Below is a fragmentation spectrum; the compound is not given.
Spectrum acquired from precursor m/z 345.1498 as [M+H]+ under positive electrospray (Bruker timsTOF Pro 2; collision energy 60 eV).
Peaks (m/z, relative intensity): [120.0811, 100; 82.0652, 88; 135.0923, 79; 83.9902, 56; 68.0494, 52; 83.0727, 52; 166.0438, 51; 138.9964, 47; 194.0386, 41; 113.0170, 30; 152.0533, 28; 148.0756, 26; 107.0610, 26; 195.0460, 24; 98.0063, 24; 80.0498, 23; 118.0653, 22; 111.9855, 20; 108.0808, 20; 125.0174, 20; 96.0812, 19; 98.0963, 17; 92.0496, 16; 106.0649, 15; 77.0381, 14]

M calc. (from [M+H]+): 345.1498 - 1.0073 = 344.1425 Da
At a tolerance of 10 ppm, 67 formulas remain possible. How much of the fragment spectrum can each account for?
C13H21FN6O2S -1.6 ppm, 100%
C16H20N6OS +1.7 ppm, 100%
C14H25N4O2PS -3.1 ppm, 100%
Parsimony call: C16H20N6OS (+1.7 ppm, RDBE 10) beats C13H21FN6O2S, which covers the fragments equally but needs more heteroatom kinds.
Working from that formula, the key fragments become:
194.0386 C8H8N3OS+, loss of C8H13N3
166.0438 C7H8N3S+, loss of C9H13N3O
135.0923 C8H11N2+, loss of C8H10N4OS
120.0811 C8H10N+, loss of C8H11N5OS
107.0610 C6H7N2+, loss of C10H14N4OS
83.0727 C5H9N+, loss of C11H12N5OS
82.0652 C5H8N+, loss of C11H13N5OS
80.0498 C5H6N+, loss of C11H15N5OS
68.0494 C4H6N+, loss of C12H15N5OS
The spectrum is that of 2-ethyl-7-({2-[(1H-pyrazol-1-yl)methyl]pyrrolidin-1-yl}methyl)-5H-[1,3,4]thiadiazolo[3,2-a]pyrimidin-5-one, C16H20N6OS, SMILES CCc1nn2c(=O)cc(CN3CCCC3Cn3cccn3)nc2s1.
